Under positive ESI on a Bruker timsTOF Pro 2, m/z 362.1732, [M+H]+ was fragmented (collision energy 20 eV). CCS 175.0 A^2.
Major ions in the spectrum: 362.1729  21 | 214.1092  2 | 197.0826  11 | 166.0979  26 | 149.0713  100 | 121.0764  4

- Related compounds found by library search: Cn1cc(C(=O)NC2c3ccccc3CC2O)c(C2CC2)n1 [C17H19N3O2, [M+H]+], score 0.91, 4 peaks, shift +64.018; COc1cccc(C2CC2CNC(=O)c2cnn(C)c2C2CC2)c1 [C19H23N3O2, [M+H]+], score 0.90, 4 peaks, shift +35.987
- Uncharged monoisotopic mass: 361.1651
- Formula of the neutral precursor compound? C19H19N7O
- Suggested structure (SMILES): Cc1nccc(CCC(=O)Nc2n[nH]c3c2c(-c2ccccc2)nn3C)n1
